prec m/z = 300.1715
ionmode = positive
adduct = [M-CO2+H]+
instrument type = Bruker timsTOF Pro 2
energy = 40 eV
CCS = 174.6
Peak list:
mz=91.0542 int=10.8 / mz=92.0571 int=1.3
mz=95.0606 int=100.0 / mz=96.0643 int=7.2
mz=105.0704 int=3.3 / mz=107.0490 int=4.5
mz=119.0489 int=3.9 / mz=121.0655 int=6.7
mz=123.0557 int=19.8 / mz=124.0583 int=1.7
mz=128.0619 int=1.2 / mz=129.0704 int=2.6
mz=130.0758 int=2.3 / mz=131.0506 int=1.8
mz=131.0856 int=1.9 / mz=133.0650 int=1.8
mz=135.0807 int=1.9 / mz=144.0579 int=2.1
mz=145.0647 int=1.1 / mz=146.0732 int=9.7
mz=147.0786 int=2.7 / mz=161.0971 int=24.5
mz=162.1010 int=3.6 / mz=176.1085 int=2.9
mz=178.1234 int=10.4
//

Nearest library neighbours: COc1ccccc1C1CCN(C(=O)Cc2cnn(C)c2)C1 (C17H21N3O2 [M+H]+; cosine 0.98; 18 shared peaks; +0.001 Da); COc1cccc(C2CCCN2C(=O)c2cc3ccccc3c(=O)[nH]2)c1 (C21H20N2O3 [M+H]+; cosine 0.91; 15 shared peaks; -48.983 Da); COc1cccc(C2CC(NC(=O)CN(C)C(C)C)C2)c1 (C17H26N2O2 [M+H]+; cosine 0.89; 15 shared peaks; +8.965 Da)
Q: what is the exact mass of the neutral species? 343.1532
Formula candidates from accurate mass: C18H21N3O4 (+2.5 ppm), C13H21F4N3O3 (+6.3 ppm), C9H20F3N9S (+7.6 ppm), C12H26ClN3O6 (+8.9 ppm); 50 CHNOPSFCl formulas within 10 ppm
Neutral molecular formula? C18H21N3O4
Which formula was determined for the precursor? C17H22N3O2+
Equivalents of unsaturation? 10
Annotated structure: COc1ccc2c(c1)OCCN2C(=O)c1n[nH]c2c1CC(C)OC2C
